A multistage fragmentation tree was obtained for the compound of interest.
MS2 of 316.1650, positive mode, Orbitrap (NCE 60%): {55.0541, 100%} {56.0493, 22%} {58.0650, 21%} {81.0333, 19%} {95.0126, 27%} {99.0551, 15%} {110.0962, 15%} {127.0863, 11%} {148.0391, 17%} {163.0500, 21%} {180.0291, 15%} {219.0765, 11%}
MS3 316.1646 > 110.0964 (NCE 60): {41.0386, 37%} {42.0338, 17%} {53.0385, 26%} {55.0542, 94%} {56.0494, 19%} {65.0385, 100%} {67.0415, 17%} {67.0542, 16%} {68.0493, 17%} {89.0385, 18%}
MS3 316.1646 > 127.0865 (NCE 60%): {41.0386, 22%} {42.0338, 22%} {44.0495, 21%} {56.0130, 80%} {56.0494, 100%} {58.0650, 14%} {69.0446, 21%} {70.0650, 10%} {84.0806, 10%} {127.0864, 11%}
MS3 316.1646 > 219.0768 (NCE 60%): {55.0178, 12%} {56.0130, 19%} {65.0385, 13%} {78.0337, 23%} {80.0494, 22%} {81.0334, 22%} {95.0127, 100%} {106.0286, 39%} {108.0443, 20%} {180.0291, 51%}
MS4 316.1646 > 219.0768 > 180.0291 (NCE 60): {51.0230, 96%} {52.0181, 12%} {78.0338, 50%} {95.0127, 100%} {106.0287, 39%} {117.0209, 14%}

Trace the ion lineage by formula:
C17H22N3O3+ -(C10H10N2O3)-> C7H12N+
C17H22N3O3+ -(C11H11NO2)-> C6H11N2O+
C17H22N3O3+ -(C6H11N)-> C11H11N2O3+
Adduct	[M+H]+
Formula	C17H21N3O3
Smiles	O=C(c1cc(-c2ccco2)on1)N1CCCN(C2CCC2)CC1
Name	(4-cyclobutyl-1,4-diazepan-1-yl)(5-(furan-2-yl)isoxazol-3-yl)methanone
